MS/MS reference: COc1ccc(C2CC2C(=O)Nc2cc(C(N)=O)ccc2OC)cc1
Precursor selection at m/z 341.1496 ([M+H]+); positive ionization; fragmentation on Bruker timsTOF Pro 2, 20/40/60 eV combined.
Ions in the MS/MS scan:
91.055(0.170) = C7H7+, 115.055(0.234) = C9H7+, 131.050(0.230) = C9H7O+, 132.058(0.262) = C9H8O+, 142.042(0.209) = C10H6O+, 147.081(0.313) = C10H11O+, 150.056(0.143) = C8H8NO2+, 157.066(0.281) = C11H9O+, 160.053(0.956) = C10H8O2+, 167.082(0.189) = C8H11N2O2+, 175.076(1.000) = C11H11O2+, 324.124(0.621) = C19H18NO4+
CCS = 214.3
